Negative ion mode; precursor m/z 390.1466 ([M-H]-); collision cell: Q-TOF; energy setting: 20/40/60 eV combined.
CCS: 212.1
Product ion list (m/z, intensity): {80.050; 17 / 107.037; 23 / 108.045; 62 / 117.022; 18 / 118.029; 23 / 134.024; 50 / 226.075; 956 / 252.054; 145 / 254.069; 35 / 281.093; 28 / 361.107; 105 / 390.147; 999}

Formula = C22H21N3O4
Smiles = CCOc1ccc(NC(=O)c2ccc(NC(=O)c3ccn(C)c(=O)c3)cc2)cc1
